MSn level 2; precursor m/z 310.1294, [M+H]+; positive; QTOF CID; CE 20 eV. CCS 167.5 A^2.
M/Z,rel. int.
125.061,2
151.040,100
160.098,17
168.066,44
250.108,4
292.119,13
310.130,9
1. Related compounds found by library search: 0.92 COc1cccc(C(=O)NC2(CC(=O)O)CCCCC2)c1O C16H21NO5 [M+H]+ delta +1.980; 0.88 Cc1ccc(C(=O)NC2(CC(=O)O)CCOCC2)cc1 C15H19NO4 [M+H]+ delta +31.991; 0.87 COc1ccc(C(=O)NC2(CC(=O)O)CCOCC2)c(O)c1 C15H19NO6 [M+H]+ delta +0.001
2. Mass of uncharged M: 309.1212
3. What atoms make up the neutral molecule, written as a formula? C15H19NO6
4. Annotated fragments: 292.119 C15H18NO5+; 250.108 C13H16NO4+; 168.066 C8H10NO3+; 160.098 C7H14NO3+; 151.040 C8H7O3+
5. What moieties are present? carboxylic acid, amide, phenol, methoxy, benzene ring
6. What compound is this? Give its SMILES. COc1cccc(C(=O)NC2(CC(=O)O)CCOCC2)c1O
7. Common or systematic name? 2-[4-(2-hydroxy-3-methoxybenzamido)oxan-4-yl]acetic acid
